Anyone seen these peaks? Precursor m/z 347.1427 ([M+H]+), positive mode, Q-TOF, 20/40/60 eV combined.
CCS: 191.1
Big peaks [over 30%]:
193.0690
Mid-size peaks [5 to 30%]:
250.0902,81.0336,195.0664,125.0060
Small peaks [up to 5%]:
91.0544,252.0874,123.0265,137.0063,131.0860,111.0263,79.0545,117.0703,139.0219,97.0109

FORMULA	C18H22N2O3S
SMILES	O=C(CNC(=O)c1cc2c(s1)CCCCCC2)NCc1ccco1
